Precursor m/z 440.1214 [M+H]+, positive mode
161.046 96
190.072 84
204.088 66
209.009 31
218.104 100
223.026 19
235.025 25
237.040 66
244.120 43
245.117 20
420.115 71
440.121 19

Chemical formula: C18H17ClF3N7O
Major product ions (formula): 420.115 C18H17ClF2N7O+; 244.120 C12H14N5O+; 237.040 C9H9ClF3N2+; 218.104 C10H12N5O+; 209.009 C7H5ClF3N2+; 204.088 C9H10N5O+; 190.072 C8H8N5O+; 161.046 C7H5N4O+
Which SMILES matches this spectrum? Cc1ccnc2nc(C(=O)N3CCCN(c4ncc(C(F)(F)F)cc4Cl)CC3)nn12
MS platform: Bruker timsTOF Pro 2
CE: 40 eV
Collision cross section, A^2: 193.6
